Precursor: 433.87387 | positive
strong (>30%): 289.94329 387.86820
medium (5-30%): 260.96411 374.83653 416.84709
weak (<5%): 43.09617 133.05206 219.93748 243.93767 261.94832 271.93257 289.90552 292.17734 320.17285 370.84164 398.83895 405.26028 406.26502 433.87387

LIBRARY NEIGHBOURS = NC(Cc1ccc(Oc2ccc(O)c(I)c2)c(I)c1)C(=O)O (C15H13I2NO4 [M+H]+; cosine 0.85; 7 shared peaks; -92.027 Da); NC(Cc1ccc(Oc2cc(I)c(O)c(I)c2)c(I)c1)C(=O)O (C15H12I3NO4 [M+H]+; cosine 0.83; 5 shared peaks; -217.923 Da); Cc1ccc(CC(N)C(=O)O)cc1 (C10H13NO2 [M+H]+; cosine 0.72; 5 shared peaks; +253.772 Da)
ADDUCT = [M+H]+
NEUTRAL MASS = 432.8672
FORMULA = C9H9I2NO3
PRECURSOR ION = C9H10I2NO3+
FRAGMENTS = 387.86820 C8H8I2NO+; 289.94329 C9H7IO3+; 260.96411 C8H8INO+
CLASS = Organic acids and derivatives / Carboxylic acids and derivatives
NAME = 3,5-Diiodo-L-tyrosine
SMILES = NC(Cc1cc(I)c(O)c(I)c1)C(=O)O
MAIN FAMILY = Hominidae
INSTRUMENT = Orbitrap ID-X
COLLISION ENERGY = 30% (normalized)
